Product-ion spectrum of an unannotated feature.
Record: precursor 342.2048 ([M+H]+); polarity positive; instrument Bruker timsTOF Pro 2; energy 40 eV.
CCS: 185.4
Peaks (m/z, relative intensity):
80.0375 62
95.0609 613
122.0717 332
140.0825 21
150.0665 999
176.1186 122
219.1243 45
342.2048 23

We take [M+H]+, so the intact neutral weighs 342.2048 - 1.0073 = 341.1975 Da.
Formula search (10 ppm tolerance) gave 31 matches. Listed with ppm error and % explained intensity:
C14H24FN7O2 -0.1 ppm, 100%
C15H28N5O2P -1.6 ppm, 100%
C14H32NO6P +2.3 ppm, 100%
C17H23N7O +3.3 ppm, 100%
C16H27N3O5 +7.2 ppm, 100%
Peak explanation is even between C17H23N7O and C16H27N3O5. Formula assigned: C17H23N7O (+3.3 ppm, RDBE 10).
Subformula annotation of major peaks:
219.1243 C11H15N4O+, loss of C6H9N3
176.1186 C10H14N3+, loss of C7H10N4O
150.0665 C7H8N3O+, loss of C10H16N4
122.0717 C6H8N3+, loss of C11H16N4O
80.0375 C4H4N2+, loss of C13H20N5O
Substructure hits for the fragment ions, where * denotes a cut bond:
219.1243 *C(=O)N1CCCC(c2nnc3n2CCC3)C1
176.1186 *CCCC(C*)c1nnc2n1CCC2
150.0665 *C(=O)c1cnc(N(C)C)cn1
122.0717 *c1cnc(N(C)C)cn1
The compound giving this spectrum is N,N-dimethyl-5-(3-{5H,6H,7H-pyrrolo[2,1-c][1,2,4]triazol-3-yl}piperidine-1-carbonyl)pyrazin-2-amine, C17H23N7O, SMILES CN(C)c1cnc(C(=O)N2CCCC(c3nnc4n3CCC4)C2)cn1.
